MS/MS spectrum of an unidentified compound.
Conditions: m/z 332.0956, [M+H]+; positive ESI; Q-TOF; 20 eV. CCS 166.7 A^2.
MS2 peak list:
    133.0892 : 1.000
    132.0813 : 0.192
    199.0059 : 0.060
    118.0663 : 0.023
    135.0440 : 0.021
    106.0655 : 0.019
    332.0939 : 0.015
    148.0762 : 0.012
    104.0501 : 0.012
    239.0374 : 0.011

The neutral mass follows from [M+H]+ as 332.0956 - 1.0073 = 331.0883 Da.
Accurate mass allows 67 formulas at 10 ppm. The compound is C17H17NO4S (+1.5 ppm, 10 rings plus double bonds).
Can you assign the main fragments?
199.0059 C8H7O4S+, loss of C9H11N
133.0892 C9H11N+, loss of C8H7O4S
132.0813 C9H10N+, loss of C8H8O4S
Fragment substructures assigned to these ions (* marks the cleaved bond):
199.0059 *S(=O)(=O)c1ccc2c(c1)OCCO2
133.0892 *N(CC=C)c1ccccc1
132.0813 *N(CC=C)c1ccccc1
Formula C17H17NO4S - structure c1ccc(N(CC=C)S(=O)(=O)c2ccc3c(c2)OCCO3)cc1.
